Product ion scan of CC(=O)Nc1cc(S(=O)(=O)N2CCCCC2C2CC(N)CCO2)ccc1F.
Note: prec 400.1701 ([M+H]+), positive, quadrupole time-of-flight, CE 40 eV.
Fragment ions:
152.0510 100% = C8H7FNO+; 136.1124 81% = C9H14N+; 97.0891 60% = C6H11N+; 112.0763 58% = C6H10NO+; 166.1232 53% = C10H16NO+
216.0131 51% = C8H7FNO3S+; 96.0814 44% = C6H10N+; 299.0866 42% = C13H16FN2O3S+; 122.0968 31% = C8H12N+; 167.1301 31% = C10H17NO+
110.0407 28% = C6H5FN+; 148.1127 27%
